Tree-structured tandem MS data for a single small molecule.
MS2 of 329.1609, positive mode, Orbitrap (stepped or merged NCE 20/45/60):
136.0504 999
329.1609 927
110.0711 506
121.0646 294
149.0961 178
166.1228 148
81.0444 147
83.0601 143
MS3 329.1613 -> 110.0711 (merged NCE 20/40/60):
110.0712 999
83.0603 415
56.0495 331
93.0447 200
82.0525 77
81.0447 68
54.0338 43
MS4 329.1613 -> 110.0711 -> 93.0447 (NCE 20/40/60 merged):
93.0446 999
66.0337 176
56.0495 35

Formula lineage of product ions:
C17H21N4O3+ -(C12H13NO3)-> C5H8N3+ -(H3N)-> C5H5N2+
Adduct	[M+H]+
Formula	C17H20N4O3
Smiles	C1(=O)NC(Cc2cnc[nH]2)C(=O)N1CCCc1cccc(OC)c1
